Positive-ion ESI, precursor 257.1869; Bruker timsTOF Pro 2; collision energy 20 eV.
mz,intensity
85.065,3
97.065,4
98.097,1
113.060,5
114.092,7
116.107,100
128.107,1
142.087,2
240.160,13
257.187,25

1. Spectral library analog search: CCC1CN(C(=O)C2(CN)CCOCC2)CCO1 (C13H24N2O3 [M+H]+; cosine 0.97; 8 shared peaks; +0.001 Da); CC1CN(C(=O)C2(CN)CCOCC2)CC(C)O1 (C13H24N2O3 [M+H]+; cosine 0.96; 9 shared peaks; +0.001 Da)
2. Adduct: [M+H]+
3. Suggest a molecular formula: C13H24N2O3
4. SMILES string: C1COC(C)(C)CN1C(=O)C1(CN)CCOCC1
